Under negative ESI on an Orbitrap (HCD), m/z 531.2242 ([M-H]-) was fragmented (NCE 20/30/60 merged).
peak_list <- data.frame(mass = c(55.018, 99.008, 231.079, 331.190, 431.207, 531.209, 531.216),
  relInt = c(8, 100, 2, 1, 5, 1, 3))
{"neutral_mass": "532.2308", "precursor_ion": "C28H35O10-", "fragments": "431.207 C24H31O7-; 99.008 C4H3O3-; 55.018 C3H3O-", "formula": "C28H36O10", "rdbe": "11", "class": "Terpene lactones", "groups": "carboxylic acid, ester, lactone", "name": "Dehydroandrographolide succinate", "smiles": "C=C1CCC2C(C)(COC(=O)CCC(=O)O)C(OC(=O)CCC(=O)O)CCC2(C)C1C=CC1=CCOC1=O"}
